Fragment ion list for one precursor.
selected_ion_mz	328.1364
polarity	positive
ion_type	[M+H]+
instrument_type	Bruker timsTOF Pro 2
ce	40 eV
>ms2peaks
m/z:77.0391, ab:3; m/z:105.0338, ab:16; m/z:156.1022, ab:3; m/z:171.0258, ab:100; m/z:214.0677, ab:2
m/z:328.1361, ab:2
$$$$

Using [M+H]+, the arithmetic 328.1364 - 1.0073 gives 327.1291 Da for M.
10 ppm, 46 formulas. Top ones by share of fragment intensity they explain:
C11H17N7O5 0.0 ppm, 100%
C16H19F2NO4 +2.8 ppm, 100%
C15H17N7S +7.7 ppm, 100%
The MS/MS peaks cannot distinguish C16H19F2NO4 from C11H17N7O5. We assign C16H19F2NO4 (+2.8 ppm error, RDBE 7).
Annotated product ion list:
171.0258 C8H5F2O2+, loss of C8H15NO2
105.0338 C7H5O+, loss of C9H15F2NO3
77.0391 C6H5+, loss of C10H15F2NO4; phenyl
Bond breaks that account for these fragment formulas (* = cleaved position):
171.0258 *Cc1cccc2c1OC(F)(F)O2
The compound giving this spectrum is 1-[(2,2-difluoro-1,3-dioxaindan-4-yl)methyl]-2,6-dimethylpiperidine-3-carboxylic acid, C16H19F2NO4, SMILES CC1CCC(C(=O)O)C(C)N1Cc1cccc2c1OC(F)(F)O2.
